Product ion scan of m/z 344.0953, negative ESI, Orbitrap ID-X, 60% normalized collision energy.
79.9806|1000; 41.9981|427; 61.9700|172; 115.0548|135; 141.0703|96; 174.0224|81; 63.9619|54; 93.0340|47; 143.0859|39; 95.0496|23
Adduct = [M-H]-
Candidate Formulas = C9H18F3N7S2 (+2.5 ppm), C18H19NO4S (-2.6 ppm), C14H12F5N5 (+3.7 ppm), C16H18F3NO2S (+4.5 ppm), C11H25ClN3O3PS (-4.9 ppm); 41 CHNOPSFCl formulas within 5 ppm
Formula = C18H19NO4S
Smiles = Cc1cc(S(=O)(=O)NC(=O)C2CC23CCc2ccccc23)c(C)o1
